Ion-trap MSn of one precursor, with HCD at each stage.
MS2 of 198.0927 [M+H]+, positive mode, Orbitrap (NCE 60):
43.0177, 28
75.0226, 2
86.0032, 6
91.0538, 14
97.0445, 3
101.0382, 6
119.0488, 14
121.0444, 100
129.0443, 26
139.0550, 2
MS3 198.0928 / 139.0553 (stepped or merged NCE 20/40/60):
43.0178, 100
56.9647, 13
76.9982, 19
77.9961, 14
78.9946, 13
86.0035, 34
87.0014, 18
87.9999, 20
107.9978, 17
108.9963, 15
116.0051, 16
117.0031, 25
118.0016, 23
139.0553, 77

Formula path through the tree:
C10H13FNO2+, minus C2H5NO gives C8H8FO+
{"formula": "C10H12FNO2", "name": "2-(4-fluorophenyl)-2-(methylamino)propanoic acid", "smiles": "CNC(C)(C(=O)O)c1ccc(F)cc1"}
